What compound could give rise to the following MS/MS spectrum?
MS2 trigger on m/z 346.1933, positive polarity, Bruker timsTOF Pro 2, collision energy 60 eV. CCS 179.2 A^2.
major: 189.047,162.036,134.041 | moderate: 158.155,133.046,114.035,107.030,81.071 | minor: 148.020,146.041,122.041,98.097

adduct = [M+H]+
precursor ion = C19H25FN3O2+
formula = C19H24FN3O2
groups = amide; benzene ring; pyrazole; aryl fluoride
smiles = CCCN(CC1CCCCO1)C(=O)c1c[nH]nc1-c1ccccc1F
